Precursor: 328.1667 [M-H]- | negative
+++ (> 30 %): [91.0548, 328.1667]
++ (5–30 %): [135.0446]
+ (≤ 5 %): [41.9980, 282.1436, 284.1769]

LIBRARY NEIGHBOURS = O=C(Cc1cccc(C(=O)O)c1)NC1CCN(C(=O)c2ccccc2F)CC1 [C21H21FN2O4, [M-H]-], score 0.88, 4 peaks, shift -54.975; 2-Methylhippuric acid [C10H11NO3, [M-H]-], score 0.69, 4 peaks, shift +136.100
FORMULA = C18H23N3O3
FRAGMENTS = 135.0446 C8H7O2-, 91.0548 C7H7-
GROUPS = carboxylic acid, amide, benzene ring, pyrazole
SMILES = C(=O)(Cc1cccc(C(=O)O)c1)NC(CC)c1c(C)nn(C)c1C
INSTRUMENT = Orbitrap ID-X
COLLISION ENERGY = 20% (normalized)
